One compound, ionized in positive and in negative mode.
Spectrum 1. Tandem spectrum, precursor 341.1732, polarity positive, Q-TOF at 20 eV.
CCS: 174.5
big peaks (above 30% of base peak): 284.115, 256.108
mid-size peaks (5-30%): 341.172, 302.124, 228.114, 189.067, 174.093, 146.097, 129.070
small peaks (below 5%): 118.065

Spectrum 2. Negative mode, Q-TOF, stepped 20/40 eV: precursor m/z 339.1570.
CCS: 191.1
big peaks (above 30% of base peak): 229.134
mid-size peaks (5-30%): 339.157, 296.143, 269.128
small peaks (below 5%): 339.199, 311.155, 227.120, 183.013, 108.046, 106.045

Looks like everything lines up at 340.1659 from 341.1732 as [M+H]+, 340.1643 from 339.1570 as [M-H]- neutral.
1. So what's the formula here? C17H20N6O2
2. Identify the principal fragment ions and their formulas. from the [M-H]- precursor, 108.046 C6H6NO-; 106.045 C7H6O-
3. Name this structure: N-cyclopropyl-4-{[N-cyclopropyl-2-(1H-1,2,3,4-tetrazol-1-yl)acetamido]methyl}benzamide
4. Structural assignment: O=C(NC1CC1)c1ccc(CN(C(=O)Cn2cnnn2)C2CC2)cc1
